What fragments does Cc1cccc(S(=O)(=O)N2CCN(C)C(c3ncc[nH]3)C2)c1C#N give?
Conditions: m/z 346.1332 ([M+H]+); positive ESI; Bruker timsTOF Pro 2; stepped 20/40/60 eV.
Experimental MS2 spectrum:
278.097: 100
97.077: 63
346.134: 39
69.046: 8
82.053: 5
171.093: 4
197.108: 3
214.135: 3
96.069: 2
CCS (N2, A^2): 174.3
